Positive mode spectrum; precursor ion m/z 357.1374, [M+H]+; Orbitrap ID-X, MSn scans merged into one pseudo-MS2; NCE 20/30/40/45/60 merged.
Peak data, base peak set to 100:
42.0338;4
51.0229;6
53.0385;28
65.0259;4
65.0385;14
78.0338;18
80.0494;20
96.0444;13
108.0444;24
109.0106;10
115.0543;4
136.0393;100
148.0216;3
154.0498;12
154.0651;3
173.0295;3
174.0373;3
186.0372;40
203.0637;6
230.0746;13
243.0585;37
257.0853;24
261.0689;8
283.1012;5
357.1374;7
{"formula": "C18H20N4O2S", "precursor_ion": "C18H21N4O2S+", "fragments": "243.0585 C13H11N2OS+; 186.0372 C11H8NS+; 136.0393 C7H6NO2+"}
